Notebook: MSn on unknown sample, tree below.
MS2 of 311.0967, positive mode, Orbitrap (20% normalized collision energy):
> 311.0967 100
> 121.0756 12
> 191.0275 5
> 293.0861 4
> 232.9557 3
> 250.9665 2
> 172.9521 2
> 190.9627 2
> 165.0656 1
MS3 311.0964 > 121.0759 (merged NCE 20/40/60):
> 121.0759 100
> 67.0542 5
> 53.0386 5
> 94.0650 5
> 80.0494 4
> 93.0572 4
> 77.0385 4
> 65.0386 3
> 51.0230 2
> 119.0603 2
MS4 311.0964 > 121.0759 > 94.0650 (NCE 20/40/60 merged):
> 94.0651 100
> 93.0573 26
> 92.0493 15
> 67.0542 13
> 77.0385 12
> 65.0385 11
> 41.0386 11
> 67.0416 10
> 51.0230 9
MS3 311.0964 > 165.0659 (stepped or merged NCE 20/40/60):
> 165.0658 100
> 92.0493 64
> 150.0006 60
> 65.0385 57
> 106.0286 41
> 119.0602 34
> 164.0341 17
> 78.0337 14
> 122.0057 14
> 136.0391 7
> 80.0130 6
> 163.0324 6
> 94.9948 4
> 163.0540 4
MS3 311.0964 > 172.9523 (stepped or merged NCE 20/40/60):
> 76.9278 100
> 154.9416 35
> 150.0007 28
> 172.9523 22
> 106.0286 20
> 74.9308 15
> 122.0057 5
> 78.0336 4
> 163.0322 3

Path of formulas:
C16H15N4OS+ -(C9H6N2OS)-> C7H9N2+ -(CHN)-> C6H8N+
Adduct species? [M+H]+
Give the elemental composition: C16H14N4OS
Suggested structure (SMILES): Cc1nc2cc(NC(=O)c3cc4c(nn3)CCC4)ccc2s1
